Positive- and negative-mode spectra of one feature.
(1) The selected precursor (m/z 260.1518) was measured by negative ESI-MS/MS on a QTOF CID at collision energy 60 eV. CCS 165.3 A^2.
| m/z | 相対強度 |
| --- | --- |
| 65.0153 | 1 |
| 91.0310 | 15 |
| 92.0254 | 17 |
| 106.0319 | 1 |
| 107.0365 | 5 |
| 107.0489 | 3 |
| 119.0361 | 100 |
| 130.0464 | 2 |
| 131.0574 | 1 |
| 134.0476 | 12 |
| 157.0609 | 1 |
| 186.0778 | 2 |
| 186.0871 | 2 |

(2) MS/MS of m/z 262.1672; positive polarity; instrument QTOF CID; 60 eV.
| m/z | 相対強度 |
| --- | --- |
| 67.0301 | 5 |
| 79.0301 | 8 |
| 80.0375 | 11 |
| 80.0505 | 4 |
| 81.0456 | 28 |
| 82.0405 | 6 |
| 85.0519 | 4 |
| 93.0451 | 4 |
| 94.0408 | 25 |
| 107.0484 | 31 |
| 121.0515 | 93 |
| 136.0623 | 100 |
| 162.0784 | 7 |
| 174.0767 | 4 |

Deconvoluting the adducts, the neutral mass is 261.1591 from 260.1518 as [M-H]-; 261.1599 from 262.1672 as [M+H]+.
formula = C13H19N5O
fragments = from the [M+H]+ precursor, 162.0784 C7H8N5+, 136.0623 C5H6N5+, 121.0515 C5H5N4+, 107.0484 C7H7O+, 80.0505 C5H6N+
smiles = CCC(Nc1ccc2nncn2n1)C1CCCCO1
